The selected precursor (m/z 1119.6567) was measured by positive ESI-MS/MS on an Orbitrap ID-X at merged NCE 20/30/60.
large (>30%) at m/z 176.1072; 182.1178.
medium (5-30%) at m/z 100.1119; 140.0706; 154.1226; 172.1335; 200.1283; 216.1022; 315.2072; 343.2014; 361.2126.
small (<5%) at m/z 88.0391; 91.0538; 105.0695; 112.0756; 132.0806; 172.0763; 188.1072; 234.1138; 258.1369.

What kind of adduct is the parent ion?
[M+H]+
Deduce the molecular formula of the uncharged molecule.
C60H90N6O14
For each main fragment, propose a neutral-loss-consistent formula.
176.1072 C11H14NO+, 132.0806 C9H10N+
Chemotaxonomic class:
Peptidomimetics / Depsipeptides
Molecular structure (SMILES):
CC(C)CC1C(=O)OC(Cc2ccc(N3CCOCC3)cc2)C(=O)N(C)C(CC(C)C)C(=O)OC(C)C(=O)N(C)C(CC(C)C)C(=O)OC(Cc2ccc(N3CCOCC3)cc2)C(=O)N(C)C(CC(C)C)C(=O)OC(C)C(=O)N1C
Name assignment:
Emodepside
